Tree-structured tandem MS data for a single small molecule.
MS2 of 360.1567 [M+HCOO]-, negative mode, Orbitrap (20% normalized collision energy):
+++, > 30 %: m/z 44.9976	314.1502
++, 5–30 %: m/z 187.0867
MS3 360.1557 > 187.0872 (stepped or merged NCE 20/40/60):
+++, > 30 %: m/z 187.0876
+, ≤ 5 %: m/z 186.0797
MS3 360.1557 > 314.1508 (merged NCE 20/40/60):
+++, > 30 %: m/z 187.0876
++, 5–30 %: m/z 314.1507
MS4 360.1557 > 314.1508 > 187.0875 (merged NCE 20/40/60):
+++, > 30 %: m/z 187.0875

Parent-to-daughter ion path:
C18H22N3O5- -(C7H11NO4)-> C11H11N2O-
C18H22N3O5- -(CH2O2)-> C17H20N3O3- -(C6H9NO2)-> C11H11N2O-
Formula: C17H21N3O3
Smiles: O=C(NCC1CCCO1)Nc1cc2c3c(c1)CCN3C(=O)CC2
